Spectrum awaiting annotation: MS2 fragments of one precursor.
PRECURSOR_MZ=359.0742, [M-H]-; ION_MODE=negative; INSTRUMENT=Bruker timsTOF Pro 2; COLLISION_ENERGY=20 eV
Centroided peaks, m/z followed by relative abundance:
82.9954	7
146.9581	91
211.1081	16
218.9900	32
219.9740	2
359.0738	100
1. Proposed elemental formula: C14H20N2O5S2
2. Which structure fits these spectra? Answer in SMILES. O=C(O)CC1(NC(=O)CNS(=O)(=O)c2cccs2)CCCCC1
